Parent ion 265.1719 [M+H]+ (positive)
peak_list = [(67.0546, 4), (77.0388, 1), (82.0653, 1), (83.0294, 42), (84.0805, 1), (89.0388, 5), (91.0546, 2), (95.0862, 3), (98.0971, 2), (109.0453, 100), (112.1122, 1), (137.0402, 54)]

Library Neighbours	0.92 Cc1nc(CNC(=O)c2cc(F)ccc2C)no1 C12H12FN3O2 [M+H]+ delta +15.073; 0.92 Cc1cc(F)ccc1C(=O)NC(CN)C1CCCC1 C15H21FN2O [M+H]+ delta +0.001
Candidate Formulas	C15H21FN2O (+3.1 ppm), C18H20N2 (+7.5 ppm), C10H24N4O2S (+9.9 ppm); 10 CHNOPSFCl formulas within 10 ppm
Formula	C15H21FN2O
Precursor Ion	C15H22FN2O+
Fragments	137.0402 C8H6FO+; 109.0453 C7H6F+; 89.0388 C7H5+; 67.0546 C5H7+
Diagnostic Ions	109.0453 = fluorobenzyl
Groups	amide; primary amine; benzene ring; piperidine; aryl fluoride
Smiles	c1cc(F)c(C(=O)N2CCCC(C)C2CN)cc1C
Instrument	Bruker timsTOF Pro 2
Collision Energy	60 eV
Ccs	164.5
